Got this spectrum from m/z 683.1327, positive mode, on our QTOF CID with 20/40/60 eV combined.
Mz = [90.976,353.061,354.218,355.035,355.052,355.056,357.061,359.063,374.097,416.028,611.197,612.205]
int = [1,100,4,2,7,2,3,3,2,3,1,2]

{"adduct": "[2M+Na]+", "formula": "C13H18N2O4S2"}
